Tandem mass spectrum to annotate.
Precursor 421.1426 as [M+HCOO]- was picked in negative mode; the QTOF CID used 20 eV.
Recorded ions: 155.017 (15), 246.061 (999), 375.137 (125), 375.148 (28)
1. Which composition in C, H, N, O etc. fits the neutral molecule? C19H24N2O4S
2. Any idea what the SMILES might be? Cc1ccc(S(=O)(=O)N(CCC(=O)NCCCO)c2ccccc2)cc1
